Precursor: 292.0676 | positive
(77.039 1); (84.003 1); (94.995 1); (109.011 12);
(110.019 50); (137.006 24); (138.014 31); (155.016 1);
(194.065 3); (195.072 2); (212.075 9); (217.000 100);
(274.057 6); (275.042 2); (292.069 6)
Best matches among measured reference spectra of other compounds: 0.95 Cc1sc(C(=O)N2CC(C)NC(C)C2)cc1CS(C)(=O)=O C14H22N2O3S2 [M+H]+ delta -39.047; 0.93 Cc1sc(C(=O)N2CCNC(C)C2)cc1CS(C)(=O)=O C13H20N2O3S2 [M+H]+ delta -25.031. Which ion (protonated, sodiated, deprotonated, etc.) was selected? [M+H]+. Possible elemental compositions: C11H17NO4S2 (+1.5 ppm), C6H12F3N5O3S (-3.3 ppm), C6H9F4N5O4 (+4.3 ppm), C6H18ClN5O2S2 (+4.4 ppm), C10H20Cl2FNOS (-8.1 ppm); 48 CHNOPSFCl formulas within 10 ppm. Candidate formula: C11H17NO4S2. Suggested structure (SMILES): Cc1sc(C(=O)NCC(C)O)cc1CS(C)(=O)=O. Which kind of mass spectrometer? Bruker timsTOF Pro 2. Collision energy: stepped 20/40/60 eV. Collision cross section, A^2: 167.7.
